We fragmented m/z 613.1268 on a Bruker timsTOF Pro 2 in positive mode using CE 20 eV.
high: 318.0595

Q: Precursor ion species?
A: [2M+Na]+
Q: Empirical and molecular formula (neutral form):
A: C14H17NO2S2
Q: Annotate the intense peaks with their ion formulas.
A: 318.0595 C14H17NNaO2S2+
